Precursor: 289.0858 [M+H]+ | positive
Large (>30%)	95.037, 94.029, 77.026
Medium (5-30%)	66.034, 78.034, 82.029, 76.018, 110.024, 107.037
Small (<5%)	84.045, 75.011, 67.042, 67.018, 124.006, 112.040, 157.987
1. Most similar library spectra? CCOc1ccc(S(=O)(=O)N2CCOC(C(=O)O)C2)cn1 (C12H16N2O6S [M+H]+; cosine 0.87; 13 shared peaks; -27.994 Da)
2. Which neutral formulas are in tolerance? C11H16N2O5S (+1.8 ppm), C9H21O6PS (-3.9 ppm), C10H21ClO5S (-4.5 ppm), C17H9FN4 (-9.0 ppm); 53 CHNOPSFCl formulas within 10 ppm
3. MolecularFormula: C11H16N2O5S
4. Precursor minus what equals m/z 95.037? C6H12NO4S
5. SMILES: CCOc1ccc(S(=O)(=O)N(C)CCC(=O)O)cn1
6. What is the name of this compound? 3-(N-methyl-6-ethoxypyridine-3-sulfonamido)propanoic acid
7. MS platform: Bruker timsTOF Pro 2
8. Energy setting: 60 eV
9. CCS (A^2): 160.8
